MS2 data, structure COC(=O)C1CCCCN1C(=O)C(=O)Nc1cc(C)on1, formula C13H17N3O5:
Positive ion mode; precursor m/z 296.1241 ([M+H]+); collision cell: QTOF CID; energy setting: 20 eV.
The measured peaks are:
84.0812 78 C5H10N+
125.0353 33 C5H5N2O2+
142.0872 71 C7H12NO2+
144.1022 13 C7H14NO2+
170.0824 3 C8H12NO3+
236.1033 100 C11H14N3O3+
264.0980 14 C12H14N3O4+
